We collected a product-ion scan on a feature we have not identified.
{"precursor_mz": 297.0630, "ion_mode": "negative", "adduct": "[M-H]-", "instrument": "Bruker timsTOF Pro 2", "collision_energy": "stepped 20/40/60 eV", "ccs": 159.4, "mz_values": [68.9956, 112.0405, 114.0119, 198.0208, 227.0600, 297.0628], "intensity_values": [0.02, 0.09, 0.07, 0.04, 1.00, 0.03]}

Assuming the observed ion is [M-H]-, M is 297.0630 + 1.0073 = 298.0703 Da.
formula_candidates=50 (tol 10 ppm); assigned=C11H14ClF3N2O2; error=+2.3 ppm; rdbe=4
MS2 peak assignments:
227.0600 C10H12ClN2O2-, loss of CHF3
198.0208 C8H7ClN2O2-, loss of C3H6F3
114.0119 C5H5ClN-, loss of C6H8F3NO2
112.0405 C5H6NO2-, loss of C6H7ClF3N
Substructure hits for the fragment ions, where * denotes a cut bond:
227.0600 *C(O)C(CC)NC(=O)c1cc(Cl)cn1C
198.0208 *C(O)C(*)NC(=O)c1cc(Cl)cn1C
114.0119 *c1cc(Cl)cn1C
112.0405 *C(=O)NC(CC)C(*)O
Confirmed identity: 4-chloro-1-methyl-N-(1,1,1-trifluoro-2-hydroxypentan-3-yl)-1H-pyrrole-2-carboxamide, C11H14ClF3N2O2, CCC(NC(=O)c1cc(Cl)cn1C)C(O)C(F)(F)F
